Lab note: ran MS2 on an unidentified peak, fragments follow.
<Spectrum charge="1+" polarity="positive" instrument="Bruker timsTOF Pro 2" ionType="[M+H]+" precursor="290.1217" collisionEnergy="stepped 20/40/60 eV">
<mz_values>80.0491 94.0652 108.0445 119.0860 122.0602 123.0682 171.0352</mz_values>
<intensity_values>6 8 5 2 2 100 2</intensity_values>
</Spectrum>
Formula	C16H19NO2S
Smiles	Cc1cc(C)cc(CS(=O)Cc2ccn(C)c(=O)c2)c1
